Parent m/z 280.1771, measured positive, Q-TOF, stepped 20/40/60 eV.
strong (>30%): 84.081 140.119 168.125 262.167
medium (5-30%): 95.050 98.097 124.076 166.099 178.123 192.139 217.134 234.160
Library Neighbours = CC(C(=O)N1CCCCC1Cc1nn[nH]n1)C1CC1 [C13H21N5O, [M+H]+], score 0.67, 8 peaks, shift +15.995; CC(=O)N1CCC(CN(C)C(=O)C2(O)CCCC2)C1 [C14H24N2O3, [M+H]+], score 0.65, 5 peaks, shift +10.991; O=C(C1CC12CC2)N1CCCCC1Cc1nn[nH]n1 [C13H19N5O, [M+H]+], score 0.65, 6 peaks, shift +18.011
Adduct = [M+H]+
Neutral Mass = 279.1695
Candidate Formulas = C13H21N5O2 (+1.1 ppm), C8H22ClN9 (+4.1 ppm), C11H26N3O3P (-4.9 ppm), C12H26ClN3O2 (-5.5 ppm); 8 CHNOPSFCl formulas within 10 ppm
Formula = C13H21N5O2
Neutral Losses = H2O (water) to 262.167
Rdbe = 6
Name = 2-(1-hydroxycyclobutyl)-1-{2-[(2H-1,2,3,4-tetrazol-5-yl)methyl]piperidin-1-yl}ethan-1-one
Smiles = [nH]1nnc(CC2CCCCN2C(=O)CC2(O)CCC2)n1
